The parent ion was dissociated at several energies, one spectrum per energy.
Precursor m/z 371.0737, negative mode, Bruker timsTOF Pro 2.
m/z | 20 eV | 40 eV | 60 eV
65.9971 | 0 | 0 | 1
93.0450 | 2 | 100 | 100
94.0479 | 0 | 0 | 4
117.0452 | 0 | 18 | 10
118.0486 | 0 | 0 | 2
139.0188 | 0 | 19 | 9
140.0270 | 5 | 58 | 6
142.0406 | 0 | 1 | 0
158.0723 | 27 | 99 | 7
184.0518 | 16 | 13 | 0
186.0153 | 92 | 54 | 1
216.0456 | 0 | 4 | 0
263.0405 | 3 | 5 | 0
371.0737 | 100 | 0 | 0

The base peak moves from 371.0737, C18H16ClN4OS-, at the lowest energy to 93.0450, C5H5N2-, at the highest.
Ion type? [M-H]-. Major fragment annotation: 186.0153 C8H9ClNS-, 184.0518 C10H6N3O-, 158.0723 C9H8N3-, 140.0270 C7H7ClN-, 93.0450 C5H5N2-. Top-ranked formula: C18H17ClN4OS. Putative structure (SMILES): O=C(Nc1ccc(Cl)c(CSC)c1)c1cnn(-c2ccccn2)c1C. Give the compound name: N-{4-chloro-3-[(methylsulfanyl)methyl]phenyl}-5-methyl-1-(pyridin-2-yl)-1H-pyrazole-4-carboxamide.
